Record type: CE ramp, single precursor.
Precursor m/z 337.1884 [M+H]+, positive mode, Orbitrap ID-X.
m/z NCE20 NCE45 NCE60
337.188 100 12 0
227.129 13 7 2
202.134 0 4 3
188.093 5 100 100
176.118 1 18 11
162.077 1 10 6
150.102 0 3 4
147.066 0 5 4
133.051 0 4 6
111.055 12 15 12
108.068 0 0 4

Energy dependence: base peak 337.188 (C17H21N8+) at low CE -> 188.093 (C9H10N5+) at high CE.
- Give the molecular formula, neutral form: C17H20N8
- Please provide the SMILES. c1(C2CC2)nc(C)cc(N2CCN(c3ncnc4[nH]ncc34)CC2)n1
